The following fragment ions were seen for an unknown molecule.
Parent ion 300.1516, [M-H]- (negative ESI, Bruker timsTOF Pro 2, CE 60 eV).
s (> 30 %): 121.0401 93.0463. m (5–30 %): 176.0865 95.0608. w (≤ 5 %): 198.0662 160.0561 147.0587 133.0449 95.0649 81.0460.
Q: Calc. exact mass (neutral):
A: 301.1590
Q: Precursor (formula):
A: C17H19FN3O-
Q: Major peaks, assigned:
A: 121.0401 C6H5N2O-, 95.0608 C5H7N2-, 93.0463 C5H5N2-
Q: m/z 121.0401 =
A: C6H5N2O-
Q: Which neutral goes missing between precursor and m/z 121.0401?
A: C11H14FN
Q: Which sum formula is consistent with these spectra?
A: C17H20FN3O
Q: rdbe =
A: 9
Q: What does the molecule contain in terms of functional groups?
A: amide; benzene ring; pyrazole; aryl fluoride
Q: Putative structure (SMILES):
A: Cc1cc(CC(=O)N(C)C(c2ccc(F)cc2)C2CC2)n[nH]1
